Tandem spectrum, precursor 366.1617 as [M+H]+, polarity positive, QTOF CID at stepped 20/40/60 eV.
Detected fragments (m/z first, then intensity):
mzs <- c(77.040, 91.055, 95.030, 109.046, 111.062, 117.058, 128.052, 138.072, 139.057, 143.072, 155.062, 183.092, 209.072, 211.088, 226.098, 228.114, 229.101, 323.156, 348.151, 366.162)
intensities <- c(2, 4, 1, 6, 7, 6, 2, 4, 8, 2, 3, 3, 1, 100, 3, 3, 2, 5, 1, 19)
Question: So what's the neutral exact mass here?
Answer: 365.1540
Question: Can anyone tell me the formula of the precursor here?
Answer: C21H21FN3O2+
Question: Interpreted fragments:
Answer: 139.057 C8H8FO+; 138.072 C8H9FN+; 111.062 C7H8F+; 109.046 C7H6F+
Question: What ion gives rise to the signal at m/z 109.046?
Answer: C7H6F+
Question: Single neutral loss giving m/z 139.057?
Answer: C13H13N3O
Question: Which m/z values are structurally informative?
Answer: 109.046 = fluorobenzyl
Question: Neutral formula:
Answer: C21H20FN3O2
Question: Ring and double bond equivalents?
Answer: 13
Question: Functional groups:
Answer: amide; alcohol; benzene ring; pyrazole; aryl fluoride
Question: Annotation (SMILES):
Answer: O=C(NCc1ccc(CO)c(F)c1)c1nn(-c2ccccc2)c2c1CCC2
